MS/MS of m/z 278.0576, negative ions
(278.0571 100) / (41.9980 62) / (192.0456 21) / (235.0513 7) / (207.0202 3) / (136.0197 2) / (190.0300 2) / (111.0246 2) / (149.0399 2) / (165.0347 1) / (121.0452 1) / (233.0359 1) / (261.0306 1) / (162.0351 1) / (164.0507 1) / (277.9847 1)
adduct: [M-H]-
neutral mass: 279.0655
formula: C12H10FN3O4
fragments: 235.0513 C11H8FN2O3-; 192.0456 C10H7FNO2-; 41.9980 CNO-
class: Organoheterocyclic compounds > Azolidines > Imidazolidines
smiles: c12ccc(F)cc1C1(CC(C(N)=O)O2)NC(=O)NC1=O
name: Fidarestat
instrument: Orbitrap ID-X
collision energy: NCE 20/30/60 merged
